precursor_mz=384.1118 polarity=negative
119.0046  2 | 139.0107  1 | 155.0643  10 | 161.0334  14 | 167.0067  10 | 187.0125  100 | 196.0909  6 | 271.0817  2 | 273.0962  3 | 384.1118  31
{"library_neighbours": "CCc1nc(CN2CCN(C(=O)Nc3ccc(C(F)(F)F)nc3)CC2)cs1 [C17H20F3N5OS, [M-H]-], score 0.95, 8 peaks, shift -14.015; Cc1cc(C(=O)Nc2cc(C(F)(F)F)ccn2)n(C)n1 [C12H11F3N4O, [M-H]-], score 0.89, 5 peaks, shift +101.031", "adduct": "[M-H]-", "neutral_mass": "385.1184", "candidate_formulas": "C11H21F5N3O4P (+0.2 ppm), C14H21F2NO9 (+1.7 ppm), C16H18F3N5OS (+1.7 ppm), C12H17FN9O3P (+3.8 ppm), C13H25ClFN5OS2 (+4.6 ppm); 121 CHNOPSFCl formulas within 10 ppm", "formula": "C16H18F3N5OS", "rdbe": "9", "name": "4-[(2-methyl-1,3-thiazol-4-yl)methyl]-N-[6-(trifluoromethyl)pyridin-2-yl]piperazine-1-carboxamide", "smiles": "Cc1nc(CN2CCN(C(=O)Nc3cccc(C(F)(F)F)n3)CC2)cs1", "instrument": "Bruker timsTOF Pro 2", "collision_energy": "40 eV", "ccs": "198.1"}
